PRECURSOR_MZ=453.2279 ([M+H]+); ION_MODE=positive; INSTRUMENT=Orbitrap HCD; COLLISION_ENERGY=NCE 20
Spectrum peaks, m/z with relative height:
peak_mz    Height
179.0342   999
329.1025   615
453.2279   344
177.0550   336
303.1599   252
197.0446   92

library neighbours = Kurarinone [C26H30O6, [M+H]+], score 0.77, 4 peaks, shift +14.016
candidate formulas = C20H38ClFN4S2 (-0.9 ppm), C27H32O6 (+1.6 ppm), C15H35F3N6O2S2 (-1.9 ppm); 77 CHNOPSFCl formulas within 5 ppm
formula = C27H32O6
fragments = 329.1025 C18H17O6+, 179.0342 C9H7O4+, 177.0550 C10H9O3+
class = Flavans
smiles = C=C(C)C(CC=C(C)C)Cc1c(O)cc(OC)c2c1OC(c1ccc(O)cc1OC)CC2=O
name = (2S)-2'-methoxykurarinone
reported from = Sophora flavescens, Megaselia flavescens
